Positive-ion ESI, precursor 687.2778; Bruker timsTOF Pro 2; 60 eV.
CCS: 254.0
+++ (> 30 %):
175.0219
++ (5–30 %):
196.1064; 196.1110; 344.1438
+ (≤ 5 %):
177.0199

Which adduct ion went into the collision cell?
[2M+H]+
Neutral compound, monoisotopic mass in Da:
343.1354
Deduce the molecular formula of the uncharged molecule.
C18H21N3O2S
Annotated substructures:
amide; urea; benzene ring; piperidine; thiophene
Compound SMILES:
Cc1c(C(=O)N2CCCC(N3CCNC3=O)C2)sc2ccccc12
